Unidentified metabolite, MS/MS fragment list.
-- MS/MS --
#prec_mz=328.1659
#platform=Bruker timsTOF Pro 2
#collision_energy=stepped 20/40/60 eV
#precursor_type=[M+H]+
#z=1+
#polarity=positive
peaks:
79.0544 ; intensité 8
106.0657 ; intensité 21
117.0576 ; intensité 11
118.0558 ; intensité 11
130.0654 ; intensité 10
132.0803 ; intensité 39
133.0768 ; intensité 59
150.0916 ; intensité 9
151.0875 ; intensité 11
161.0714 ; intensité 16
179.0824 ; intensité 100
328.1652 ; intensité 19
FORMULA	C18H21N3O3
SMILES	O=C(c1c[nH]nc1C1CCOCC1)N1CC(CO)c2ccccc21
